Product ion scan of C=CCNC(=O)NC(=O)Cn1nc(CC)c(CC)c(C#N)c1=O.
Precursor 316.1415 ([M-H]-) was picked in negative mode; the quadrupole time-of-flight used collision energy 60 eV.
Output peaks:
intense, above 30% of base peak: 78.036 132.046 147.057 170.072
moderate, 5-30%: 91.030 118.052 129.047 131.038 132.032 133.041 145.041 155.049
faint, below 5%: 90.034 129.044 130.054 174.066
